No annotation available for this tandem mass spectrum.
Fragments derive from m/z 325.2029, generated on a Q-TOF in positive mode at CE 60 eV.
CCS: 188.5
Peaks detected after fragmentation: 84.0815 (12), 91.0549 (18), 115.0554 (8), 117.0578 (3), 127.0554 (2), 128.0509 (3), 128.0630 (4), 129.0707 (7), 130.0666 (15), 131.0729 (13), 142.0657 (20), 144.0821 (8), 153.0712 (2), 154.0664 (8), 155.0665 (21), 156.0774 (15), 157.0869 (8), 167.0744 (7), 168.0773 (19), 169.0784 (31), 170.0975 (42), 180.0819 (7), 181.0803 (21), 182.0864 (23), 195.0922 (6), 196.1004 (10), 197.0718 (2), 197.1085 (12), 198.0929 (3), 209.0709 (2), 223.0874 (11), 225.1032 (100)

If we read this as [M+H]+, the neutral should be 325.2029 - 1.0073 = 324.1956 Da.
Within 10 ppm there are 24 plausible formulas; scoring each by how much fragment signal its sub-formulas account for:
C19H24N4O +1.9 ppm, 82%
C9H22F2N10O +3.1 ppm, 74%
C11H28N6O3S +3.9 ppm, 58%
C12H21FN10 +6.6 ppm, 78%
Peak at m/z 169.0784: consistent with C11H9N2+ from C19H24N4O, impossible for C12H21FN10.
Selected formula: C19H24N4O (error +1.9 ppm, RDBE 10).
Key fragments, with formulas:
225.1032 C14H13N2O+, loss of C5H12N2
182.0864 C12H10N2+, loss of C7H15N2O
169.0784 C11H9N2+, loss of C8H16N2O
91.0549 C7H7+, loss of C12H18N4O
84.0815 C5H10N+, loss of C14H15N3O
Fragment-to-structure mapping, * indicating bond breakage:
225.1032 *C(=O)c1nn(-c2ccccc2C)c2c1CCC2
182.0864 *c1ccccc1-n1nc(*)c2c1CCC2
91.0549 *c1ccccc1C
The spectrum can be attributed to 1-{1-[1-(2-methylphenyl)-1H,4H,5H,6H-cyclopenta[c]pyrazole-3-carbonyl]pyrrolidin-2-yl}methanamine, C19H24N4O, c12c(c(C(=O)N3CCCC3CN)nn1-c1ccccc1C)CCC2.
